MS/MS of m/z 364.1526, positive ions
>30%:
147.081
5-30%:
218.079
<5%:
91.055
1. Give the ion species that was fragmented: [M+H]+
2. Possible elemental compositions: C20H20F3NO2 (+2.0 ppm), C16H27Cl2N3O2 (-7.5 ppm), C11H22FN9S2 (+8.2 ppm), C12H22FN7O3S (-9.8 ppm); 81 CHNOPSFCl formulas within 10 ppm
3. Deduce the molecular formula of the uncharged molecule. C20H20F3NO2
4. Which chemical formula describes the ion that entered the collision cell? C20H21F3NO2+
5. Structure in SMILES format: CC1COc2ccccc2C1NC(=O)Cc1cccc(CC(F)(F)F)c1
6. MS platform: Bruker timsTOF Pro 2
7. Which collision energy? 20 eV
8. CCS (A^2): 177.7
